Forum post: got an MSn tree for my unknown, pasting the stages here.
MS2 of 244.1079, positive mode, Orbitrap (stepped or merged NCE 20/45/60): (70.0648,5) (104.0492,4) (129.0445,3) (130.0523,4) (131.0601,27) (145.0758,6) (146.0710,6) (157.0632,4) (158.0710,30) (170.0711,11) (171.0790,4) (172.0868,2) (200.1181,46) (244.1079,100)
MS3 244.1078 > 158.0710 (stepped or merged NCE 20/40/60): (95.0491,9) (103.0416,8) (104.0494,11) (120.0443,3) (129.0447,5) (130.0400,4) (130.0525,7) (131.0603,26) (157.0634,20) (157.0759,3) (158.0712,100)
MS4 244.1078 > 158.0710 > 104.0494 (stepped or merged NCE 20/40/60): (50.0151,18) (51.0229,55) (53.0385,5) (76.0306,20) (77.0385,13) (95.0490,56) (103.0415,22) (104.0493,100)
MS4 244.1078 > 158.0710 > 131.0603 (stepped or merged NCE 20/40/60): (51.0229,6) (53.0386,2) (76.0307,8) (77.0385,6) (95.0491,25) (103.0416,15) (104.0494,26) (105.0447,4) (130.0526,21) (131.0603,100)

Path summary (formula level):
C13H14N3O2+ -(C4H6O2)-> C9H8N3+ -(C2H2N2)-> C7H6N+
C13H14N3O2+ -(C4H6O2)-> C9H8N3+ -(CHN)-> C8H7N2+
Q: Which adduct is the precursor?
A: [M+H]+
Q: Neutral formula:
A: C13H13N3O2
Q: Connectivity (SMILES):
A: c1ccc2ncnc(N3CCCC3C(=O)O)c2c1
